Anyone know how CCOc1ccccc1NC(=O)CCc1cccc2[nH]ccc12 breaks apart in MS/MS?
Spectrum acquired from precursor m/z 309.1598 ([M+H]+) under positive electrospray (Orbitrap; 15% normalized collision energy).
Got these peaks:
DOMINANT [30-100%]: 138.0911 172.0756 | INTERMEDIATE [5-30%]: 130.0650 309.1600
